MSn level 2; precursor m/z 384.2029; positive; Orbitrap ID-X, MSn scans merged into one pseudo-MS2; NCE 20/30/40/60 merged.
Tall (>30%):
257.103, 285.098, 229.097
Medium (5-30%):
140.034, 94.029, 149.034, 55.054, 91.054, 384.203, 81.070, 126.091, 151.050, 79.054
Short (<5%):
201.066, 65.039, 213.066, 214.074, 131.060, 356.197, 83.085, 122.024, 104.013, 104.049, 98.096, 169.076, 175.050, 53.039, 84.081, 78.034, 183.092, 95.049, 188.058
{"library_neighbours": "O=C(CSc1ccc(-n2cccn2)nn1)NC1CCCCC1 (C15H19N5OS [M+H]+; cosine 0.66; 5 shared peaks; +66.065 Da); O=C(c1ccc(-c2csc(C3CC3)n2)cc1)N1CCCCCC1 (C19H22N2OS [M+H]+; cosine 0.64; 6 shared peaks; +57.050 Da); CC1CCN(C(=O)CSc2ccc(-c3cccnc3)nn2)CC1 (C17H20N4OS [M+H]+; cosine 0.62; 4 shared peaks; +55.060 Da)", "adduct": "[M+H]+", "formula": "C20H25N5O3", "smiles": "CC1CCCN(C(=O)C(Cc2cn(-c3cncc(C(=O)O)c3)nn2)C2CC2)C1", "name": "5-{4-[2-cyclopropyl-3-(3-methylpiperidin-1-yl)-3-oxopropyl]-1H-1,2,3-triazol-1-yl}pyridine-3-carboxylic acid"}
